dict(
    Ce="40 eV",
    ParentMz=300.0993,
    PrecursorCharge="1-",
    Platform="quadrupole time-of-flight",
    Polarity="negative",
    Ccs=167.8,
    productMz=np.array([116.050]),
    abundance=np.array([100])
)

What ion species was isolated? [M-H]-. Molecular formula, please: C15H15N3O4. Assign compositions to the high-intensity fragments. 116.050 C8H6N-. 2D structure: O=C(O)C1CN(C(=O)c2ccccc2-n2cccn2)CCO1.
